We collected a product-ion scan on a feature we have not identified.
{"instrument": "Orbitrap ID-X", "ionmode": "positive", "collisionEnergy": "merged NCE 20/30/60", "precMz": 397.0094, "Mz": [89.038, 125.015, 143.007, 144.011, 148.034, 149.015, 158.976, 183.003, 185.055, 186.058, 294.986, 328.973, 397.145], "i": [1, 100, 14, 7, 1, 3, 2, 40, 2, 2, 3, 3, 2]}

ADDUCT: [M+H]+
PRECURSOR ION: C18H16Cl3N2S+
FRAGMENTS: 328.973 C15H12Cl3S+, 183.003 C9H8ClS+, 125.015 C7H6Cl+
FORMULA: C18H15Cl3N2S
RDBE: 11
SMILES: Clc1ccc(CSC(Cn2ccnc2)c2ccc(Cl)cc2Cl)cc1
NAME: sulconazole
